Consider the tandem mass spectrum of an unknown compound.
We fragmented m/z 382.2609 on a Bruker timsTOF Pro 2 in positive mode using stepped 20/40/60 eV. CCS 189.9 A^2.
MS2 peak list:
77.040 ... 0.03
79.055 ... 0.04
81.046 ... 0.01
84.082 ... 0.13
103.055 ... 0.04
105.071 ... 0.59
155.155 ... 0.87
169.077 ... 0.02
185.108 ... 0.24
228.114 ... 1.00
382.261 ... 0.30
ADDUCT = [M+H]+
FORMULA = C22H31N5O
SMILES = O=C(NCc1nccn1CCc1ccccc1)N1CCC(CN2CCCC2)C1
